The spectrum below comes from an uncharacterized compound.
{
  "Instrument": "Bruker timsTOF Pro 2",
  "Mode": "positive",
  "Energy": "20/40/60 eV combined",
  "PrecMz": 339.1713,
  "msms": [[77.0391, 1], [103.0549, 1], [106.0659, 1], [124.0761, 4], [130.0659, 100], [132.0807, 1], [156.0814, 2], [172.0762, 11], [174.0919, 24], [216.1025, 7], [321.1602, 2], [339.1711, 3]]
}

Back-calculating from [M+H]+, 339.1713 - 1.0073 yields a neutral mass of 338.1640 Da.
We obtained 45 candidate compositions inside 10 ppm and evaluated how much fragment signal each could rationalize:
C17H23FN2O4 -0.5 ppm, 97%
C20H22N2O3 +2.9 ppm, 99%
C14H23N6O2P +6.0 ppm, 99%
C13H19FN8O2 +7.5 ppm, 98%
Tie-break: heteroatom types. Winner C20H22N2O3 (+2.9 ppm, RDBE 11); runner-up C14H23N6O2P needs more element kinds.
Main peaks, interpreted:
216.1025 C13H14NO2+, loss of C7H9NO
174.0919 C11H12NO+, loss of C9H11NO2
172.0762 C11H10NO+, loss of C9H13NO2
130.0659 C9H8N+, loss of C11H15NO3
124.0761 C7H10NO+, loss of C13H13NO2
Interpreted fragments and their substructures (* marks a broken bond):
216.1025 *C(=O)CCC1CN(C(C)=O)c2ccccc21
174.0919 *CC1CN(C(C)=O)c2ccccc21
172.0762 *CC1CN(C(C)=O)c2ccccc21
130.0659 *CC1CN(*)c2ccccc21
Spectrum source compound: CC(=O)N1CC(CCC(=O)Nc2cc(C)ccc2O)c2ccccc21, C20H22N2O3.
